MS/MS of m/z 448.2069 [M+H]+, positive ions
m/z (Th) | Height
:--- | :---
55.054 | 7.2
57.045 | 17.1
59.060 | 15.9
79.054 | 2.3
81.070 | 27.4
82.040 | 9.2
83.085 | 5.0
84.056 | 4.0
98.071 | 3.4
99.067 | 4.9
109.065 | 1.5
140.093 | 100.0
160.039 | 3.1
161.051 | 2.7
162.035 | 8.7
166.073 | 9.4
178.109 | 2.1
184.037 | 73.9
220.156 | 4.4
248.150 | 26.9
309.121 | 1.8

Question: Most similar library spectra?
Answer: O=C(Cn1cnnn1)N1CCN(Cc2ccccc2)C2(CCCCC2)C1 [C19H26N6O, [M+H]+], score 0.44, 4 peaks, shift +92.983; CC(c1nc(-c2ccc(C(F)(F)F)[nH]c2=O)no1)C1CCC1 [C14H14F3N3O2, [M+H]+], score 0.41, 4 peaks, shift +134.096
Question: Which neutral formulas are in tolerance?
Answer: C18H33F3NO6P (-0.3 ppm), C21H24F3N7O (+0.4 ppm), C16H30FN9OS2 (-0.6 ppm); 78 CHNOPSFCl formulas within 5 ppm
Question: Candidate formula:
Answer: C21H24F3N7O
Question: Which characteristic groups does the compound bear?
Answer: amide, nitrile, benzene ring, trifluoromethyl
Question: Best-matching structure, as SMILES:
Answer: c1(CNC(=O)C2CCCC(Nc3nc(C)nc(NC)n3)C2)ccc(C#N)cc1C(F)(F)F
Question: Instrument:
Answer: Orbitrap ID-X
Question: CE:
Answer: NCE 60%
